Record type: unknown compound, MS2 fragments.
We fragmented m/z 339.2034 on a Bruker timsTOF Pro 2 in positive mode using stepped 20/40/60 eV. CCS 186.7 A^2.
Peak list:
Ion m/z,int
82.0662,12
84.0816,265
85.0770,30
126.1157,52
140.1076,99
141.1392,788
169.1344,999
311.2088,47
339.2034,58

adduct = [M+H]+
formula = C16H26N4O4
smiles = n1nc(C2(OC)CCOC2)oc1CN1CCN(CC)C(=O)C1(C)C
name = 1-ethyl-4-{[5-(3-methoxyoxolan-3-yl)-1,3,4-oxadiazol-2-yl]methyl}-3,3-dimethylpiperazin-2-one
